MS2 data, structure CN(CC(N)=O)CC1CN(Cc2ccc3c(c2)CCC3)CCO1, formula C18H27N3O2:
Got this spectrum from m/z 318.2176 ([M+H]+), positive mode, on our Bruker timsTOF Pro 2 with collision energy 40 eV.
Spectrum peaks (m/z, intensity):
91.0549	99	C7H7+
115.0550	24	C9H7+
116.0625	55	C9H8+
129.0706	32	C10H9+
131.0865	999	C10H11+
